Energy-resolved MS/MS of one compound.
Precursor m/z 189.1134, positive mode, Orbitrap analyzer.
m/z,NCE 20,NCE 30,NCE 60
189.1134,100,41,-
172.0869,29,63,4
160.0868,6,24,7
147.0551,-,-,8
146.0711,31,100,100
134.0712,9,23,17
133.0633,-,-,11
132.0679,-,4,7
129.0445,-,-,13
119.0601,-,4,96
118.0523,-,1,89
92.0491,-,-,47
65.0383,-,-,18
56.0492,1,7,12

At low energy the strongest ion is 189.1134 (C10H13N4+), but at high energy 146.0711 (C8H8N3+) outgrows it.
- How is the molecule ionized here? [M+H]+
- Molecular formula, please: C10H12N4
- Molecular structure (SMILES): NC1CN(c2nc3ccccc3[nH]2)C1
